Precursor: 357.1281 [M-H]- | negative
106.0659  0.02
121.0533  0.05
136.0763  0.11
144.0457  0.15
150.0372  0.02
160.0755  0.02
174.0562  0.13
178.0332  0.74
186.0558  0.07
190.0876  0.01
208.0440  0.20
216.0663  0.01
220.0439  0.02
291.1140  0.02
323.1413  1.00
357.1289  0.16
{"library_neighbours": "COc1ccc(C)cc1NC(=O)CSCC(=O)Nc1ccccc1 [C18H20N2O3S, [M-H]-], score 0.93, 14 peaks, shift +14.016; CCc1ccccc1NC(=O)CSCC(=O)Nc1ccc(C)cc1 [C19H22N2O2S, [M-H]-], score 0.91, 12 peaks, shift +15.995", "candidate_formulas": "C19H22N2O3S (+0.7 ppm), C12H25ClFN4O3P (+4.7 ppm), C21H20F2O3 (-7.5 ppm); 90 CHNOPSFCl formulas within 10 ppm", "formula": "C19H22N2O3S", "fragments": "208.0440 C10H10NO2S-, 178.0332 C9H8NOS-, 144.0457 C9H6NO-, 136.0763 C8H10NO-, 121.0533 C7H7NO-", "smiles": "COc1ccc(C)cc1NC(=O)CSCC(=O)Nc1ccc(C)cc1", "name": "N-(2-methoxy-5-methylphenyl)-2-({[(4-methylphenyl)carbamoyl]methyl}sulfanyl)acetamide", "instrument": "Bruker timsTOF Pro 2", "collision_energy": "20 eV", "ccs": "188.9"}
